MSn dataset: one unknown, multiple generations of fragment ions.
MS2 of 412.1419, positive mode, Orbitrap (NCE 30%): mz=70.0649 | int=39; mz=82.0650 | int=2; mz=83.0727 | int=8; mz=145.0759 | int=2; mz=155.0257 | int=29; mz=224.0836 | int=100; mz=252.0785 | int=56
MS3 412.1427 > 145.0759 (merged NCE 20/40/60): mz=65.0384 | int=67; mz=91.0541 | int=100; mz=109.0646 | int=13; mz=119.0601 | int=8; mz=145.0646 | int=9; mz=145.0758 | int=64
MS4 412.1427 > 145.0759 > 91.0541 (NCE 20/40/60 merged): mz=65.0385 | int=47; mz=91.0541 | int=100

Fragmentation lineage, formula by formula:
C22H23ClN3O3+ -(C13H14ClNO3)-> C9H9N2+ -(C2H2N2)-> C7H7+
Question: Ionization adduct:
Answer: [M+H]+
Question: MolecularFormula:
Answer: C22H22ClN3O3
Question: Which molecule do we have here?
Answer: 2-(4-CHLORO-2-METHYLPHENOXY)-1-{2-[3-(3-METHYLPHENYL)-1,2,4-OXADIAZOL-5-YL]PYRROLIDIN-1-YL}ETHAN-1-ONE
Question: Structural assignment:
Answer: Cc1cccc(-c2noc(C3CCCN3C(=O)COc3ccc(Cl)cc3C)n2)c1
